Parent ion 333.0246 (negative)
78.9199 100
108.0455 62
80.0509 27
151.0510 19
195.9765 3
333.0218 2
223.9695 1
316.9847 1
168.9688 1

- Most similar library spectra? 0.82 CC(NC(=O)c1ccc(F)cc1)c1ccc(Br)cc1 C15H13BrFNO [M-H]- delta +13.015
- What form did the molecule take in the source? [M-H]-
- Top-ranked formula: C15H15BrN2O2
- Interpret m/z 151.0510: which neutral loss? C8H7Br
- Indicative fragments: 78.9199 = bromide
- Can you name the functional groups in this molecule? amide, benzene ring, pyridine, aryl bromide
- Proposed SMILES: Cc1ccc(Br)cc1CNC(=O)c1ccn(C)c(=O)c1
- MS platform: Bruker timsTOF Pro 2
- Which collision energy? 40 eV
- Collision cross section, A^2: 175.5
